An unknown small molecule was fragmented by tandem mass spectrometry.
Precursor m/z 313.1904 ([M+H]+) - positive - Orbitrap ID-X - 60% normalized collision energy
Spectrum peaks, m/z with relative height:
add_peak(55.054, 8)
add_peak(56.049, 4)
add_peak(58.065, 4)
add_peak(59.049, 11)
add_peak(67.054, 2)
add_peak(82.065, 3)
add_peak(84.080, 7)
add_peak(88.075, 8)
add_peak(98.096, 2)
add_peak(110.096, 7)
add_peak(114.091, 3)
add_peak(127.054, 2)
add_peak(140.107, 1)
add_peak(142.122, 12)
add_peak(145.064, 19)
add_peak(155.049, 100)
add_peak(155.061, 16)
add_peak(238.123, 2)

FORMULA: C19H24N2O2
SMILES: COCCN1CCC(NC(=O)c2ccc3ccccc3c2)CC1
